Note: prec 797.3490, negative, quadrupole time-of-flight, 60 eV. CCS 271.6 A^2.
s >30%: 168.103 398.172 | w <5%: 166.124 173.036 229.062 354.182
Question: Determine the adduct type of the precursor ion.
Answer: [2M-H]-
Question: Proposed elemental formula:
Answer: C21H25N3O5
Question: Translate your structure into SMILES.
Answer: COc1ccc(-c2noc(CCC(=O)N3C(C(=O)O)CC4CCCCC43)n2)cc1
